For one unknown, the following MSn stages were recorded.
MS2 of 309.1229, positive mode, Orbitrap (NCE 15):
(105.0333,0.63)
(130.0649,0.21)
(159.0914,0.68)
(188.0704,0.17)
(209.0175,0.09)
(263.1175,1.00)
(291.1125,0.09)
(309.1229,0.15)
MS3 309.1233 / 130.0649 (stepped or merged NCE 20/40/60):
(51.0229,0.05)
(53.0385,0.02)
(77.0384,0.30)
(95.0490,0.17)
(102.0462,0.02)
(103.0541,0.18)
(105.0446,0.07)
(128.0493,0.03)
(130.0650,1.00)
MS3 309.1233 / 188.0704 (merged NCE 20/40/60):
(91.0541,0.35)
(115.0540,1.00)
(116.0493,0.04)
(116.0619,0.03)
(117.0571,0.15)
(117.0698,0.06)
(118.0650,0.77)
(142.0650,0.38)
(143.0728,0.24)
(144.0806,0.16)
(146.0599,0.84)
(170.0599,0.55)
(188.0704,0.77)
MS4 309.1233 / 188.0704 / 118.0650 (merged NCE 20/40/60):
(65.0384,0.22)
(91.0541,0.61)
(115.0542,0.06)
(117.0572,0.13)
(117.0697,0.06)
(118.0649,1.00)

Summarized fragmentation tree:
C18H17N2O3+, minus C9H9NO3 gives C9H8N+
C18H17N2O3+, minus C7H7NO gives C11H10NO2+, minus C3H2O2 gives C8H8N+
Q: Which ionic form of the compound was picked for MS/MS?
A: [M+H]+
Q: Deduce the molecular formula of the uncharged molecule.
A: C18H16N2O3
Q: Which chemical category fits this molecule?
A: Benzenoids > Benzene and substituted derivatives
Q: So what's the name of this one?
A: N-benzoyltryptophan
Q: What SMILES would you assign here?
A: O=C(NC(Cc1c[nH]c2ccccc12)C(=O)O)c1ccccc1
